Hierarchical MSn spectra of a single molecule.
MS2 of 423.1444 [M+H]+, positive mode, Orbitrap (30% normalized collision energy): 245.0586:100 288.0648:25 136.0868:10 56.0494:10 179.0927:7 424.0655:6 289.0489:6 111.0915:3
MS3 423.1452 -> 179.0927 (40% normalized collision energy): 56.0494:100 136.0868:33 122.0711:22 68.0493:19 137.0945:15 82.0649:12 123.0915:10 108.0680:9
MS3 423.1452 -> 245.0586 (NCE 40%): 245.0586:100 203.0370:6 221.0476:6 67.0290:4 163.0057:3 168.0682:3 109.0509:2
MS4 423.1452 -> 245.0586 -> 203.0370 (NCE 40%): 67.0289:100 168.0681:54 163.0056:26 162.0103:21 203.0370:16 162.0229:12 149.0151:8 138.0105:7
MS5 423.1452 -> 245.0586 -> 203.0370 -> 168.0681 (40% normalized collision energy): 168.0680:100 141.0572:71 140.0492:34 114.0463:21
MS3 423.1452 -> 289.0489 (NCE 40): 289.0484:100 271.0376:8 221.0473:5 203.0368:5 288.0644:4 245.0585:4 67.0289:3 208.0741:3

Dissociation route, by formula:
C20H20ClN8O+ -(C12H9ClN4)-> C8H11N4O+
C20H20ClN8O+ -(C8H10N4O)-> C12H10ClN4+ -(CH2N2)-> C11H8ClN2+ -(Cl)-> C11H8N2+
Formula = C20H19ClN8O
Smiles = Cc1nn(C)c(C)c1C=NNC(=O)c1nc2nc(-c3ccc(Cl)cc3)cc(C)n2n1
